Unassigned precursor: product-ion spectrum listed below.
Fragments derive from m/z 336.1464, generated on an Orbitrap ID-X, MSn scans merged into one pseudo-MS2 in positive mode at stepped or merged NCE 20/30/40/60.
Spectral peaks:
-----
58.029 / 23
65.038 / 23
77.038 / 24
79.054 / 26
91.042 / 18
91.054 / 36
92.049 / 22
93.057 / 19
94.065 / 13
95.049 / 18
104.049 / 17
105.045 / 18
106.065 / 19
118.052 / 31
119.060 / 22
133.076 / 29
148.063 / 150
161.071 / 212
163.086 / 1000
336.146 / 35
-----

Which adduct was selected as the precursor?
[M+H]+
Molecule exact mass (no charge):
335.1382
Assign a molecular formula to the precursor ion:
C18H18N5O2+
Exercise: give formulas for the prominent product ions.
163.086 C9H11N2O+, 161.071 C9H9N2O+, 148.063 C8H8N2O+, 118.052 C7H6N2+
Give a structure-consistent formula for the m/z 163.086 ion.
C9H11N2O+
Q: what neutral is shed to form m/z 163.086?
C9H7N3O
Which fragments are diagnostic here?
77.038 = phenyl
Assigned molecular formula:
C18H17N5O2
Ring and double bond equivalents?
13
Structural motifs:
amide; benzene ring
Identify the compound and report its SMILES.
Cn1nc2c(cc1=O)CC(NC(=O)c1cnc3ccccc3n1)CC2
